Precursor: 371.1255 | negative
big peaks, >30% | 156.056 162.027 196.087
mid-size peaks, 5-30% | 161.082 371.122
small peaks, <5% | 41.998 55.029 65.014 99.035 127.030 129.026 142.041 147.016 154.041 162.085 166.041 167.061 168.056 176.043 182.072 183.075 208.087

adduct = [M-H]-
formula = C15H16F4N6O
fragments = 156.056 C9H6N3-; 127.030 C8H3N2-; 41.998 CNO-
groups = pyrimidine; trifluoromethyl; aryl fluoride
smiles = Cc1nc(N(C)CC2CN(c3cc(C(F)(F)F)ncn3)C2)[nH]c(=O)c1F
instrument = Orbitrap ID-X
collision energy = NCE 45%
